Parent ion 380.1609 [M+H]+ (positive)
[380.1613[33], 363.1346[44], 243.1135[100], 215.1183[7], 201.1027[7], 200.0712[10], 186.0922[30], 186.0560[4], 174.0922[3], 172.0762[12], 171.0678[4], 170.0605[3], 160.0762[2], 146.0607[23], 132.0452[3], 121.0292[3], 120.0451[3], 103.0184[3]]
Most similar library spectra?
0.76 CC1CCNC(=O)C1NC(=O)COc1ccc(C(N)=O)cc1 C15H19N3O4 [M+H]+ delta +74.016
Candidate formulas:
C10H26FN5O7S (-0.2 ppm), C21H21N3O4 (+1.1 ppm), C18H25ClF3NO2 (+2.7 ppm), C11H22FN9O3S (-3.7 ppm), C24H23ClFN (+8.8 ppm); 94 CHNOPSFCl formulas within 10 ppm
What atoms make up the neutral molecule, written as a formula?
C21H21N3O4
Fragment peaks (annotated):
363.1346 C21H19N2O4+; 243.1135 C14H15N2O2+; 186.0922 C12H12NO+; 172.0762 C11H10NO+; 146.0607 C9H8NO+
Please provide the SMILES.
NC(=O)c1ccc(OCC(=O)N2CCCC(c3nc4ccccc4o3)C2)cc1
Instrument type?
Bruker timsTOF Pro 2
CE:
stepped 20/40/60 eV
Collision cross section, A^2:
177.7
